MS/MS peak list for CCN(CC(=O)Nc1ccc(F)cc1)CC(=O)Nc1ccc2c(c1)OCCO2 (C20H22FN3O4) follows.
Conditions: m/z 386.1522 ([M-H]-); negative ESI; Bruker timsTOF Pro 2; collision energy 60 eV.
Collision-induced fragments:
mz,intensity,formula
90.0346,5,C6H4N-
94.0301,22,C5H4NO-
95.0138,3,
110.0414,100,C6H5FN-
122.0252,73,C6H4NO2-
149.0117,5,C7H3NO3-
150.0353,3,
179.0638,5,C9H8FN2O-
Ion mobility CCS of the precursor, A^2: 196.6
